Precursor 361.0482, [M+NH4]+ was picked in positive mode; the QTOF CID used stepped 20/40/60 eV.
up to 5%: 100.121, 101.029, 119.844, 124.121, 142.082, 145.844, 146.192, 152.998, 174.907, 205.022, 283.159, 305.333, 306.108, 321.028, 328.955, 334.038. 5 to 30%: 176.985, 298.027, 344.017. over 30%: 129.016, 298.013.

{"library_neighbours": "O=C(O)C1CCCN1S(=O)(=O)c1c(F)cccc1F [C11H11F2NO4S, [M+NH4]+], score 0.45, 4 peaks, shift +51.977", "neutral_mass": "343.0138", "candidate_formulas": "C11H9F4NO5S (+1.8 ppm), C17H2F5N3 (-7.3 ppm), C13H14Cl2F3NS (-9.4 ppm); 110 CHNOPSFCl formulas within 10 ppm", "formula": "C11H9F4NO5S", "fragments": "344.017 C11H10F4NO5S+, 298.013 C10H8F4NO3S+", "smiles": "O=C(O)C1CCN1S(=O)(=O)c1c(F)cccc1OC(F)(F)F"}
